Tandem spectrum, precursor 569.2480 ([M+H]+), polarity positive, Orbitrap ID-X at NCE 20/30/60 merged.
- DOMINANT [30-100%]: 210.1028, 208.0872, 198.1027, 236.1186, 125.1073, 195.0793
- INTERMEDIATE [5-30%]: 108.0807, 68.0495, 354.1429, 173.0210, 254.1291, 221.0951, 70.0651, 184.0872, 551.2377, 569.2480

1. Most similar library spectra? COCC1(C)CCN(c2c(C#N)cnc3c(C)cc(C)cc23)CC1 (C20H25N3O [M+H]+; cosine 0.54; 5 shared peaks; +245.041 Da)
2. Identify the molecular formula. C29H31F3N6O3
3. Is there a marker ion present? 70.0651 = pyrrolinium (proline/pyrrolidine immonium)
4. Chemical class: Benzoic acids and derivatives
5. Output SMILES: O=C(NCC(=O)N1CCC(NC2CCC(O)(c3ccc(-c4ncccn4)cn3)CC2)C1)c1cccc(C(F)(F)F)c1
